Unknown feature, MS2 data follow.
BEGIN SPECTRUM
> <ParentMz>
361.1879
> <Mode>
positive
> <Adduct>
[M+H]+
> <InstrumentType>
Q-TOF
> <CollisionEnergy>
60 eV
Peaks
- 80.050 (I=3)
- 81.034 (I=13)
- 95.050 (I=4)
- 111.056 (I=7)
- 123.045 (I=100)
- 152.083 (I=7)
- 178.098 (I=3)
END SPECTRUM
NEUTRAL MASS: 360.1798
FORMULA: C18H24N4O4
GROUPS: amide; aniline nitrogen; morpholine; furan
SMILES: Cc1cc(C(=O)N2CCOC(CN(C)c3nccn(C)c3=O)C2)c(C)o1
